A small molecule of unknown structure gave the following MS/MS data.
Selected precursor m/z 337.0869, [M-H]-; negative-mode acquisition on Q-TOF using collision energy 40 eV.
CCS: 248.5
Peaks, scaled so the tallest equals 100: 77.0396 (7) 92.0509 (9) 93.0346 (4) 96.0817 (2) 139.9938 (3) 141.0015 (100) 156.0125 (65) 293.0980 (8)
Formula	C15H18N2O5S
Smiles	CC1=CCCN(C(=O)CNS(=O)(=O)c2ccc(C(=O)O)cc2)C1
